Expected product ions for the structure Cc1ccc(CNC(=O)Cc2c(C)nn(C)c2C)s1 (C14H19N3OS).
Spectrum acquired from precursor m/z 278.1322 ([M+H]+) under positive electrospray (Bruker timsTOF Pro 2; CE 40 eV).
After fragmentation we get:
peak_mz:
67.055; 77.039; 78.046; 82.065; 111.027; 123.092; 151.087; 168.114
Relative:
2; 6; 4; 4; 100; 28; 2; 3
ion:
-; -; -; -; C6H7S+; C7H11N2+; C8H11N2O+; C8H14N3O+
CCS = 170.7
